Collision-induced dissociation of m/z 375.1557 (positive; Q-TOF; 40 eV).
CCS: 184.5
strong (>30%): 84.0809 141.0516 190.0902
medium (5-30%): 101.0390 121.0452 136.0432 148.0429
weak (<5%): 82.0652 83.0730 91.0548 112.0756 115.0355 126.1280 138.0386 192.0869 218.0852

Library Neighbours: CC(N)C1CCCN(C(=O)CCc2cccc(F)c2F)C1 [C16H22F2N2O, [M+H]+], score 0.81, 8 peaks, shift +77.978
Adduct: [M+H]+
Formula: C17H24F2N2O3S
Precursor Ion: C17H25F2N2O3S+
Smiles: CCCS(=O)(=O)N1CCCC(C(=O)NC(C)c2ccc(F)c(F)c2)C1
Name: N-[1-(3,4-difluorophenyl)ethyl]-1-(propane-1-sulfonyl)piperidine-3-carboxamide
